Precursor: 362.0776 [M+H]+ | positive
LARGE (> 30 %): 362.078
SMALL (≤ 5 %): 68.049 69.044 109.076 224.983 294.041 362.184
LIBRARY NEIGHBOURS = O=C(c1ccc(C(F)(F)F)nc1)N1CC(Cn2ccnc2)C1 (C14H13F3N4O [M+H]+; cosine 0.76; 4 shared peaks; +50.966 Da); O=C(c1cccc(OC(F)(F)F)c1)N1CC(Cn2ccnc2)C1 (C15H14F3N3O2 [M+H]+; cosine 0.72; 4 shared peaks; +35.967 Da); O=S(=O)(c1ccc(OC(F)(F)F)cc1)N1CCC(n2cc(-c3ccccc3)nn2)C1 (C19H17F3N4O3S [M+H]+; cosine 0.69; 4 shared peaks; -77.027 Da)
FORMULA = C14H14F3N3O3S
PRECURSOR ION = C14H15F3N3O3S+
SMILES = O=S(=O)(c1ccccc1OC(F)(F)F)N1CC(Cn2ccnc2)C1
INSTRUMENT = Orbitrap ID-X
COLLISION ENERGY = NCE 20
